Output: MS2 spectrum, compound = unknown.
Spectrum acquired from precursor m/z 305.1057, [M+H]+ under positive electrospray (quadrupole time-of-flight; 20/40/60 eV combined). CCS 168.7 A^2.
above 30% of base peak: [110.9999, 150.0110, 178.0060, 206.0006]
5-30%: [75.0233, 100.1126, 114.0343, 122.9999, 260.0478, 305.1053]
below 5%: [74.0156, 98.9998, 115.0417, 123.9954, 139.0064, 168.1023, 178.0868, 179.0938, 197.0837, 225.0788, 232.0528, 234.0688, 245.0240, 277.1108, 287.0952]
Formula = C16H17ClN2O2
Smiles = C=C(C)CN(CC)C(=O)c1conc1-c1ccc(Cl)cc1
